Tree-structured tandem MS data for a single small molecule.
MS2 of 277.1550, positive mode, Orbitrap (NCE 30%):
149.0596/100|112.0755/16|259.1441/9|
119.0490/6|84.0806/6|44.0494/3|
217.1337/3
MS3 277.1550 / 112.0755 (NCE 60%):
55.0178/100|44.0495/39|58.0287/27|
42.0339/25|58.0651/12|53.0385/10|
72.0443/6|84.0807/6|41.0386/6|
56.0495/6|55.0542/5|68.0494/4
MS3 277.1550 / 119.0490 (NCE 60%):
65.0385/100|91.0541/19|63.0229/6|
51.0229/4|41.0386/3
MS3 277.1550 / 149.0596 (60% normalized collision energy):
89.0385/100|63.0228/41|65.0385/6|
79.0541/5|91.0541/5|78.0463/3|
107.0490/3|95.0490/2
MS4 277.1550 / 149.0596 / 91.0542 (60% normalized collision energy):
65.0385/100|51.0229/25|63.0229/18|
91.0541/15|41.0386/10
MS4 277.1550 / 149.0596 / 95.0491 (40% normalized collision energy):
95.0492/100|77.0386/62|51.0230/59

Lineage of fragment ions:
C15H21N2O3+, minus C9H11NO2 gives C6H10NO+
C15H21N2O3+, minus C7H14N2O2 gives C8H7O+
C15H21N2O3+, minus C6H12N2O gives C9H9O2+, minus C2H2O2 gives C7H7+
C15H21N2O3+, minus C6H12N2O gives C9H9O2+, minus C3H2O gives C6H7O+
What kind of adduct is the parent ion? [M+H]+
Neutral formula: C15H20N2O3
Tentative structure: COCc1cccc(C(=O)NC2CCCN(C)C2=O)c1
